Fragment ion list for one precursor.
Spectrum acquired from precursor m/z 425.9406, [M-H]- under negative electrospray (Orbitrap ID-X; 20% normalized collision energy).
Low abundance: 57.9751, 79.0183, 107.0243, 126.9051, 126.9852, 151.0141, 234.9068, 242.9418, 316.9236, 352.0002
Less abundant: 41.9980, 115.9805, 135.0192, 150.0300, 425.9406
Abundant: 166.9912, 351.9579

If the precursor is [M-H]-, then M = 425.9406 + 1.0073 = 426.9479 Da.
Elemental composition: C14H10IN3O3S, -2.1 ppm, RDBE 11.
Sub-formulas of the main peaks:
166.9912 C6H3N2O2S-, loss of C8H6INO
135.0192 C6H3N2O2-, loss of C8H6INOS
41.9980 CNO-, loss of C13H9IN2O2S; cyanate
Possible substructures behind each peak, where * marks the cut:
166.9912 *Sc1nnc(-c2ccco2)o1
135.0192 *c1nnc(-c2ccco2)o1
Note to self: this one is S(CC(=O)Nc1ccc(I)cc1)c1nnc(-c2ccco2)o1, C14H10IN3O3S.
